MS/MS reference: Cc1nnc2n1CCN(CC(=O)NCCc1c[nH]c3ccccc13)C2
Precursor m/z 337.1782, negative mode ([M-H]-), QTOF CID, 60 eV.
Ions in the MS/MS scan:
95.049; 100
96.057; 68
96.060; 9
99.059; 8
108.059; 6
130.069; 5
151.060; 5 [C6H7N4O-]
82.031; 5
133.051; 4 [C6H5N4-]
68.049; 4 [C4H6N-]
116.055; 4
123.068; 4
CCS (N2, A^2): 176.9
